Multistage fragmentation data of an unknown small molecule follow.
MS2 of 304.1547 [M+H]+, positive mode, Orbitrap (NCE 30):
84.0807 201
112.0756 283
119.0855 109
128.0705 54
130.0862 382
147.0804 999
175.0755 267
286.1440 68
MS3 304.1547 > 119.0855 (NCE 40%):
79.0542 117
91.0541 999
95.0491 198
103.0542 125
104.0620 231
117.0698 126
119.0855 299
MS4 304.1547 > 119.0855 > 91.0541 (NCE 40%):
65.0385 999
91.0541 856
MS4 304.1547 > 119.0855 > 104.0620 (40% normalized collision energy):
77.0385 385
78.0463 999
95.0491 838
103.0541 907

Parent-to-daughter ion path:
C17H22NO4+ -(C8H11NO4)-> C9H11+ -(C2H4)-> C7H7+
C17H22NO4+ -(C8H11NO4)-> C9H11+ -(CH3)-> C8H8+
{"formula": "C17H21NO4", "smiles": "Cc1cc2c(cc1C)OC(C(=O)N1CCCC(C(=O)O)C1)C2"}
